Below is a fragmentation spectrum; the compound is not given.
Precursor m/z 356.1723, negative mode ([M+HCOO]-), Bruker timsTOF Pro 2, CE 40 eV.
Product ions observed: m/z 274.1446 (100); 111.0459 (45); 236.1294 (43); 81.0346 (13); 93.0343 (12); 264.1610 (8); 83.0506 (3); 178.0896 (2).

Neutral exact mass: 311.1733. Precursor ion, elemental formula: C17H26NO7-. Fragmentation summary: 274.1446 C16H20NO3-, 236.1294 C13H18NO3-, 111.0459 C6H7O2-, 93.0343 C6H5O-, 81.0346 C5H5O-. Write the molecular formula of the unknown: C16H25NO5. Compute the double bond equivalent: 5. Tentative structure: OC1CC(C(=O)NC2CCOC3(CCCC3)C2)=CC(O)C1O. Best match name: (3R,4S,5R)-3,4,5-trihydroxy-N-{6-oxaspiro[4.5]decan-9-yl}cyclohex-1-ene-1-carboxamide.
